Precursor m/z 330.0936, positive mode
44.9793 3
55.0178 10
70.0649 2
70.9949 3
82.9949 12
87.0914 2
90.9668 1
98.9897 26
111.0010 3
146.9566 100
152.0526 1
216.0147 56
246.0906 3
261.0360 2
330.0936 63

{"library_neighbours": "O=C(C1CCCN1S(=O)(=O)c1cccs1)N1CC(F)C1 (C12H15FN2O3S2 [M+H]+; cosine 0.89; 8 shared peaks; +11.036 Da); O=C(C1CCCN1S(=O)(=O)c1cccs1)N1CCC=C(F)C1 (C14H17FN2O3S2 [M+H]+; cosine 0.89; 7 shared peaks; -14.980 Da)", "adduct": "[M+H]+", "candidate_formulas": "C11H21FNO5PS (+0.3 ppm), C13H19N3O3S2 (-1.4 ppm), C15H14F3NO4 (-3.6 ppm); 34 CHNOPSFCl formulas within 5 ppm", "formula": "C13H19N3O3S2", "fragments": "216.0147 C8H10NO2S2+; 146.9566 C4H3O2S2+; 82.9949 C4H3S+", "diagnostic_ions": "70.0649 = pyrrolinium (proline/pyrrolidine immonium)", "groups": "amide, secondary amine, sulfonamide, piperazine, pyrrolidine, thiophene", "smiles": "O=C(C1CCCN1S(=O)(=O)c1cccs1)N1CCNCC1", "instrument": "Orbitrap ID-X, MSn scans merged into one pseudo-MS2", "collision_energy": "merged NCE 15/20/30/40/60"}
